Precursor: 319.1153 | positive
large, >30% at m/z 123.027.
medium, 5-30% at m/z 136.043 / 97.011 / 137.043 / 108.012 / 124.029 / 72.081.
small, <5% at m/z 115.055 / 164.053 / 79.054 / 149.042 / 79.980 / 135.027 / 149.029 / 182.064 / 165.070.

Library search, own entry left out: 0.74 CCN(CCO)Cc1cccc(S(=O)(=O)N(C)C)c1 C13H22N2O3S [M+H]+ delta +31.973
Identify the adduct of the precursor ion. [M+H]+
What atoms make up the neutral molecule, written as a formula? C13H22N2O3S2
If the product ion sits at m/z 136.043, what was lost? C9H13NOS
Deduced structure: CCN(CC)S(=O)(=O)N1CC(CO)C(c2ccsc2)C1
Instrument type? Bruker timsTOF Pro 2
Collision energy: 40 eV
Collision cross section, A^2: 168.0
